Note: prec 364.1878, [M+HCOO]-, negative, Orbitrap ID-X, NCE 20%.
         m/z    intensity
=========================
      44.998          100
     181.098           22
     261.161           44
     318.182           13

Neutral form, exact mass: 319.1896
Formula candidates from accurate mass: C17H25N3O3 (0.0 ppm), C10H25N9OS (-2.1 ppm), C14H26FN3O4 (-3.6 ppm); 8 CHNOPSFCl formulas within 5 ppm
Formula: C17H25N3O3
What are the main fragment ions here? 318.182 C17H24N3O3-; 261.161 C15H21N2O2-; 181.098 C9H13N2O2-
Identify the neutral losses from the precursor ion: CH2O2 (formic acid from the adduct) to 318.182
Give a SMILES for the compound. CCc1cc(C(=O)N(CC(=O)NC)CC2CCC2)cn(C)c1=O
